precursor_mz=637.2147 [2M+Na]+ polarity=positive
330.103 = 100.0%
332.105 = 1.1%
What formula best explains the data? C15H15F2N3O2
MS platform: Bruker timsTOF Pro 2
Which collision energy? 20 eV
CCS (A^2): 247.6
